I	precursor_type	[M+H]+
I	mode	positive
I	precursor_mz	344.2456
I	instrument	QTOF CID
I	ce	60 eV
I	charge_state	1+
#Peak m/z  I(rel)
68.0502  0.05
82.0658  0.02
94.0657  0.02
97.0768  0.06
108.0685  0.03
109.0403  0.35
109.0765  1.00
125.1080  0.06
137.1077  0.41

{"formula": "C19H29N5O", "smiles": "CCn1nc(C)c(CNC(=O)c2cnn(C3CCCCC3)c2C)c1C", "name": "1-cyclohexyl-N-[(1-ethyl-3,5-dimethyl-1H-pyrazol-4-yl)methyl]-5-methyl-1H-pyrazole-4-carboxamide"}
